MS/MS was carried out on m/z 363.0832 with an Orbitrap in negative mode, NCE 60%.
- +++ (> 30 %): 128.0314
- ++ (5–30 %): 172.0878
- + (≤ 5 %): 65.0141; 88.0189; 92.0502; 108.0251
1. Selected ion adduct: [M+Cl]-
2. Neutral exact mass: 328.1136
3. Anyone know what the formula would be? C17H14F2N4O
4. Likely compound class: Organoheterocyclic compounds > Azoles > Pyrazoles
5. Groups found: urea; benzene ring; pyrazole; aryl fluoride
6. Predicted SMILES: Cc1cc(NC(=O)Nc2ccc(F)c(F)c2)n(-c2ccccc2)n1
